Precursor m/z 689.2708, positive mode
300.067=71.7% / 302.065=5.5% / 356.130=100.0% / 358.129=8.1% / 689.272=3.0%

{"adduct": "[2M+Na]+", "formula": "C18H23NO3S", "groups": "amide; benzene ring", "smiles": "CC(C)(C)S(=O)CCNC(=O)COc1ccc2ccccc2c1", "name": "N-[2-(2-methylpropane-2-sulfinyl)ethyl]-2-(naphthalen-2-yloxy)acetamide", "instrument": "Bruker timsTOF Pro 2", "collision_energy": "20/40/60 eV combined", "ccs": "260.2"}
